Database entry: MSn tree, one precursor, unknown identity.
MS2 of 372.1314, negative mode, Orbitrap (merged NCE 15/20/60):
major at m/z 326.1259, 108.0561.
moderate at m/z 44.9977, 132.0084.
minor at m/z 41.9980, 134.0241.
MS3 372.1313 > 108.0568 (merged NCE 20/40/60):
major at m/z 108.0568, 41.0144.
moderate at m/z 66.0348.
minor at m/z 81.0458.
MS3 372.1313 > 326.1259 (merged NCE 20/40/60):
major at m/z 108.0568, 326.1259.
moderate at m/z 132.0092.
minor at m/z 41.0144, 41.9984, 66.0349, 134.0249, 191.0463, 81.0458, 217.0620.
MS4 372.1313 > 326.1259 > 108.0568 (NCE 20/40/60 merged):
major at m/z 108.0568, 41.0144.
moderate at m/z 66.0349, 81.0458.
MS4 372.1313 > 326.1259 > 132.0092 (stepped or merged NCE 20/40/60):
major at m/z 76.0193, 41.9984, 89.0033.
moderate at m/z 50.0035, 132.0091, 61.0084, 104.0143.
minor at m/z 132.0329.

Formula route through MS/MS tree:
C17H18N5O5- -(C12H12N2O5)-> C5H6N3-
C17H18N5O5- -(CH2O2)-> C16H16N5O3- -(C11H10N2O3)-> C5H6N3-
C17H18N5O5- -(CH2O2)-> C16H16N5O3- -(C9H14N4O)-> C7H2NO2-
- Adduct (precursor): [M+HCOO]-
- Top-ranked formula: C16H17N5O3
- Structure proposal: O=C(Nc1ccc2c(c1)OCO2)N1CC(n2cc(C3CC3)nn2)C1
